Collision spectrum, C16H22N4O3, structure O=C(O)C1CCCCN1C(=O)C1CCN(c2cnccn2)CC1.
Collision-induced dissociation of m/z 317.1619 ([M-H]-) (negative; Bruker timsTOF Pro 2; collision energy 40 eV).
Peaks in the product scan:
- tall [above 30% of base peak]: 128.0720 [C6H10NO2-],94.0413 [C4H4N3-]
- medium [5-30%]: 188.0832 [C10H10N3O-],166.1228 [C10H16NO-],164.1085 [C10H14NO-],162.1031 [C9H12N3-],160.0877 [C9H10N3-],150.0917 [C9H12NO-],120.0567 [C6H6N3-],108.0567 [C5H6N3-]
- short [below 5%]: 153.1054,110.0604 [C6H8NO-]
CCS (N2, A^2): 182.3
